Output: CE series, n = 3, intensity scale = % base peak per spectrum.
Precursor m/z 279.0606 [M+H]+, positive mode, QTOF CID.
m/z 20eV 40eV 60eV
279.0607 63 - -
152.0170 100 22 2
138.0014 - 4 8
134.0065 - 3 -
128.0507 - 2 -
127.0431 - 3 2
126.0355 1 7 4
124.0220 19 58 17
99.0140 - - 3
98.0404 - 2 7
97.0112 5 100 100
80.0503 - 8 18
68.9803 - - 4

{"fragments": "124.0220 C6H6NS+", "formula": "C13H11FN2O2S", "smiles": "O=C(Nc1ccc(O)cc1F)c1scnc1C1CC1"}
